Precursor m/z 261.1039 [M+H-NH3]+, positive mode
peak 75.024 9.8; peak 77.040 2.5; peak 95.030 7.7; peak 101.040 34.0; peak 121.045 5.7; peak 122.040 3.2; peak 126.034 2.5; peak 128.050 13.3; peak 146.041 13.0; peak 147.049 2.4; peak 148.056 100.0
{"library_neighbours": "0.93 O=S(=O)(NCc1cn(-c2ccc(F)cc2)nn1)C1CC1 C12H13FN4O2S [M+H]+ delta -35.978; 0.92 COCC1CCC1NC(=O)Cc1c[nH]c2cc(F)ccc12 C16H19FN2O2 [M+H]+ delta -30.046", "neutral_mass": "277.1227", "candidate_formulas": "C15H20NO2P (0.0 ppm), C6H18ClF2N7O (+0.8 ppm), C14H16FN3O2 (+1.9 ppm); 17 CHNOPSFCl formulas within 10 ppm", "formula": "C14H16FN3O2", "groups": "amide, benzene ring, indole, aryl fluoride", "smiles": "CCN(CC(N)=O)C(=O)Cc1c[nH]c2ccc(F)cc12", "name": "2-[N-ethyl-2-(5-fluoro-1H-indol-3-yl)acetamido]acetamide", "instrument": "Bruker timsTOF Pro 2", "collision_energy": "60 eV", "ccs": "156.6"}
